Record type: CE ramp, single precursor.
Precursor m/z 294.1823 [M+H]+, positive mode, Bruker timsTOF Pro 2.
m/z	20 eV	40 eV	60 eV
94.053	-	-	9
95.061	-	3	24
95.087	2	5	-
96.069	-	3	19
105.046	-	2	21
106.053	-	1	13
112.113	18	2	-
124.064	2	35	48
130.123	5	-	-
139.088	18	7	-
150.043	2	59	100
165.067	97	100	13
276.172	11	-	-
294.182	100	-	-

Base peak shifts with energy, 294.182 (C15H24N3O3+) first, then 150.043 (C7H6N2O2+) at the top of the ramp.
Fragments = 276.172 C15H22N3O2+, 165.067 C8H9N2O2+, 150.043 C7H6N2O2+, 139.088 C7H11N2O+, 124.064 C6H8N2O+, 112.113 C7H14N+, 106.053 C6H6N2+, 105.046 C6H5N2+
Formula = C15H23N3O3
Smiles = C(=O)(NCC1(O)CCCCC1)Nc1cc(C)cnc1OC
